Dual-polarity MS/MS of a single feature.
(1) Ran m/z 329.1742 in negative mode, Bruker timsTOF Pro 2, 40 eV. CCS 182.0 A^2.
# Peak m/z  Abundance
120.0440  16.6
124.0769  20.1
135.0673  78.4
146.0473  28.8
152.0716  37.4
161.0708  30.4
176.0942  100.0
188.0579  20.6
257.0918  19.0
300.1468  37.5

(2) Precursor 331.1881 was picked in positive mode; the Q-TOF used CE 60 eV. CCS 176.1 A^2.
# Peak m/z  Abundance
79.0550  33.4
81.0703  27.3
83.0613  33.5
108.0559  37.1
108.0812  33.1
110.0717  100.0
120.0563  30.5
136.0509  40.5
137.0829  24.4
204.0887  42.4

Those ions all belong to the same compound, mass 330.1815 from 329.1742 as [M-H]-; 330.1808 from 331.1881 as [M+H]+.
Formula: C16H22N6O2
Fragments: from the [M+H]+ precursor, 204.0887 C9H10N5O+, 136.0509 C6H6N3O+, 110.0717 C5H8N3+, 108.0559 C5H6N3+, 83.0613 C4H7N2+
Smiles: CCC1CC(C(=O)Nc2cn(C)nc2-c2cnn(C)c2)CC(=O)N1
Name: rac-(2R,4S)-N-{1,1'-dimethyl-1H,1'H-[3,4'-bipyrazol]-4-yl}-2-ethyl-6-oxopiperidine-4-carboxamide
